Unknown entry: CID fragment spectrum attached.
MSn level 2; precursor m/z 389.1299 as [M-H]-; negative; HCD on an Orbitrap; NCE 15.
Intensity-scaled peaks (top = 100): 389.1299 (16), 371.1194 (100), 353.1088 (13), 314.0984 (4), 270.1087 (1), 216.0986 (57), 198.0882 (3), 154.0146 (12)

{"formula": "C14H22N4O9", "smiles": "CC(N)C(=O)NC(CCC(=O)O)C(=O)NC(CC(=O)O)C(=O)NCC(=O)O", "name": "Epitalon"}
